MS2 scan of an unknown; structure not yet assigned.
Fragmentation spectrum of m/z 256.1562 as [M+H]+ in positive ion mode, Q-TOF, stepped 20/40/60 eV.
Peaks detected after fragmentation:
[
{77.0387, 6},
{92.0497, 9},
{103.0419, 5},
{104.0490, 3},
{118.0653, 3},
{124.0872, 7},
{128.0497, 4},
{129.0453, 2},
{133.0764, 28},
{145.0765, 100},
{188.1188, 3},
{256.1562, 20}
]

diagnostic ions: 77.0387 = phenyl
formula: C14H17N5
rdbe: 9
smiles: Cn1c(CNCCn2cccn2)nc2ccccc21
